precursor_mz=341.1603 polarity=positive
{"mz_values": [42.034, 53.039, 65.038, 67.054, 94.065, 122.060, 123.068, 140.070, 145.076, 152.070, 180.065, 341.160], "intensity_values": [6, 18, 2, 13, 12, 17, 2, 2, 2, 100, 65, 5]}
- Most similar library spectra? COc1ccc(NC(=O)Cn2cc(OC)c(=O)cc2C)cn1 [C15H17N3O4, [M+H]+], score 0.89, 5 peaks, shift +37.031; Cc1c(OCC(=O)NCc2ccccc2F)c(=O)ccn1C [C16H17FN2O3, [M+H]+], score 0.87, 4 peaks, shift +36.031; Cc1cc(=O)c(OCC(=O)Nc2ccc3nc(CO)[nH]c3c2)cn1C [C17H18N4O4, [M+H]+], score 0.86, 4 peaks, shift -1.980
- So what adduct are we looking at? [M+H]+
- MolecularFormula: C18H20N4O3
- Formula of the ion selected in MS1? C18H21N4O3+
- Interpreted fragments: 180.065 C9H10NO3+, 152.070 C8H10NO2+, 122.060 C7H8NO+
- Identify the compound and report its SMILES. COc1cn(CC(=O)NCCc2nc3ccccc3[nH]2)c(C)cc1=O
- State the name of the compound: EiM08-43218
- Which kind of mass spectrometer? Orbitrap ID-X, MSn scans merged into one pseudo-MS2
- Energy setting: stepped or merged NCE 20/30/40/60
